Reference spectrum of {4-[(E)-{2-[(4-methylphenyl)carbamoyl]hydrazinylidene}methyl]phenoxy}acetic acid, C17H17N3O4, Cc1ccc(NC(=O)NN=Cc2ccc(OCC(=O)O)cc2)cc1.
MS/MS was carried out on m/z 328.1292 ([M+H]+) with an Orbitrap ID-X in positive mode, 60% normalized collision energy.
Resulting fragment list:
strong (>30%): 108.080 [C7H10N+] 93.057 [C6H7N+]
medium (5-30%): 91.054 [C7H7+] 89.038 [C7H5+] 178.050 [C9H8NO3+] 179.058 [C9H9NO3+] 65.038 [C5H5+] 120.044 [C7H6NO+]
weak (<5%): 106.065 [C7H8N+] 109.028
